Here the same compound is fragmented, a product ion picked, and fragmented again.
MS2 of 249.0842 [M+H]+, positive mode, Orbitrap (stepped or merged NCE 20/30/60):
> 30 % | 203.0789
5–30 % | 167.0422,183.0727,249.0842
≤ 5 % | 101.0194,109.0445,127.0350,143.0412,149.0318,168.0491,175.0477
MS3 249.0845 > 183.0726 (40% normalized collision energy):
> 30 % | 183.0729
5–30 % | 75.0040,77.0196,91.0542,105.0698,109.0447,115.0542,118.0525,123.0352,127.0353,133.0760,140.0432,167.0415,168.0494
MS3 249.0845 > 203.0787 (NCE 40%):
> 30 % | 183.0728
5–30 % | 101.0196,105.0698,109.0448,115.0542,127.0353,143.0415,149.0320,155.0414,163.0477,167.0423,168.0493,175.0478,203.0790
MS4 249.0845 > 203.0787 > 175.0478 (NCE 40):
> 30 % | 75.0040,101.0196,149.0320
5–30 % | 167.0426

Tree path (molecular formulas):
C10H12F3N2O2+ -(CH3FO2)-> C9H9F2N2+
C10H12F3N2O2+ -(CH2O2)-> C9H10F3N2+ -(C2H4)-> C7H6F3N2+
{"formula": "C10H11F3N2O2", "smiles": "CC(C(=O)O)n1nc(C(F)(F)F)cc1C1CC1"}
